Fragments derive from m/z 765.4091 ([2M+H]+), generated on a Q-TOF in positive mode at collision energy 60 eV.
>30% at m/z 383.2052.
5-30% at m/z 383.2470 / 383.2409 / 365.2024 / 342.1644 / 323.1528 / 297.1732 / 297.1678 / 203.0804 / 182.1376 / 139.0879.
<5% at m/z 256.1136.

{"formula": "C21H26N4O3", "smiles": "CC(C)n1cc(C2OCCC2C(=O)Nc2ccc3c(c2)CCCC(=O)N3)cn1"}
